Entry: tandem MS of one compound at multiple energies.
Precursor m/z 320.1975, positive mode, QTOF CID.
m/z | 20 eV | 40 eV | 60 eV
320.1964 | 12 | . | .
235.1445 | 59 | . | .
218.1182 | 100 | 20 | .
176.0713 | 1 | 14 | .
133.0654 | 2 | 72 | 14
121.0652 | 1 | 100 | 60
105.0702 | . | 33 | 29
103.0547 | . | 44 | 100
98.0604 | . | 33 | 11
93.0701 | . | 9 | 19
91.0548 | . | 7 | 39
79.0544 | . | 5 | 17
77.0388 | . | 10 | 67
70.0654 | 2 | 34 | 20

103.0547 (C8H7+) becomes the base peak at high energy, while 218.1182 (C13H16NO2+) holds that role at low energy.
What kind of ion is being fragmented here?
[M+H]+
What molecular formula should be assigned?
C17H25N3O3
Top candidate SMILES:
CC(C)NC(=O)NCCc1ccc(OCC(=O)NC2CC2)cc1
